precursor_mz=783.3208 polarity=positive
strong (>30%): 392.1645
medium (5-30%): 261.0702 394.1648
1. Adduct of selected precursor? [2M+H]+
2. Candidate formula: C19H25N3O4S
3. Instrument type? Bruker timsTOF Pro 2
4. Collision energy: 40 eV
5. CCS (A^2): 275.0
